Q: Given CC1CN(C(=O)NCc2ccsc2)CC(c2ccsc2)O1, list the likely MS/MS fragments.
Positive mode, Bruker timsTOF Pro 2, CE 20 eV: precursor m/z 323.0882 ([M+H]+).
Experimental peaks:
- high: 184.080
- mid: 97.011, 166.069, 323.089
- low: 86.060, 111.027
Collision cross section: 176.8
